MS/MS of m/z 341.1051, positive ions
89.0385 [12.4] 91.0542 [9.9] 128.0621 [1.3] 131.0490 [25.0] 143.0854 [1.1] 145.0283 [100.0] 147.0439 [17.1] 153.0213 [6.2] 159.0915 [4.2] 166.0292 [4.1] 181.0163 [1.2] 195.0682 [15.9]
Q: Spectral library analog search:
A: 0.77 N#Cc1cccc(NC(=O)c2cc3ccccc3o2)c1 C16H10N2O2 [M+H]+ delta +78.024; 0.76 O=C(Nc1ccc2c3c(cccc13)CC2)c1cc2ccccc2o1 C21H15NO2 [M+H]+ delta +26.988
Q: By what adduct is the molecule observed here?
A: [M+H]+
Q: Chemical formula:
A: C19H17ClN2O2
Q: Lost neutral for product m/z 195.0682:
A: C9H6O2
Q: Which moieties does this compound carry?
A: amide; aniline nitrogen; benzene ring; pyrrolidine; furan; aryl chloride
Q: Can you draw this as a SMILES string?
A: O=C(Nc1cccc(Cl)c1N1CCCC1)c1cc2ccccc2o1
Q: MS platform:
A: Orbitrap ID-X
Q: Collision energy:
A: 60% (normalized)
